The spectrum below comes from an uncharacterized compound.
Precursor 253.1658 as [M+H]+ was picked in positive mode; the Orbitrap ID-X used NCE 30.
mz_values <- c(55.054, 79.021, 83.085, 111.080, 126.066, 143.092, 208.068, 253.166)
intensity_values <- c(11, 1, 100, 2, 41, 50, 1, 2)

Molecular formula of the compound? C12H20N4O2. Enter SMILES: O=C(NCCCc1n[nH]c(=O)[nH]1)C1CCCCC1. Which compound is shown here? N-[3-(5-oxo-2,5-dihydro-1H-1,2,4-triazol-3-yl)propyl]cyclohexanecarboxamide.
